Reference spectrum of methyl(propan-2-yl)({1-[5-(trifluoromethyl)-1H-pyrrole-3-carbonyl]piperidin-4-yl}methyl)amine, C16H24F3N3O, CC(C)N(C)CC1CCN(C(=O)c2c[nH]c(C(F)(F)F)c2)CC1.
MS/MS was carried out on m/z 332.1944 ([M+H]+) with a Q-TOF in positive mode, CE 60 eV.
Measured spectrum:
142.010  100
98.097  50
162.017  50
114.015  14
CCS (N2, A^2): 175.7
